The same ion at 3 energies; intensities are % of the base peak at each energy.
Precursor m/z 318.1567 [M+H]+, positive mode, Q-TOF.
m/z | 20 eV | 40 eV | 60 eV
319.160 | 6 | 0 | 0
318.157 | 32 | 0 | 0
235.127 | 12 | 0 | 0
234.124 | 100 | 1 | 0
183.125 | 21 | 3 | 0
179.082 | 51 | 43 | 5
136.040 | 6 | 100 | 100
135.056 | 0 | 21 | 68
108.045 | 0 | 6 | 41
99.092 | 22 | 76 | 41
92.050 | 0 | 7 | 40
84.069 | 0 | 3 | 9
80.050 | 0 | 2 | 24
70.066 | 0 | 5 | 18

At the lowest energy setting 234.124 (C12H16N3O2+) is the base peak; at the highest, 136.040 (C7H6NO2+) is.
Formula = C15H19N5O3
Smiles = Cc1nc(CN2CCN(C(=O)c3cncc(C)c3O)CC2)no1
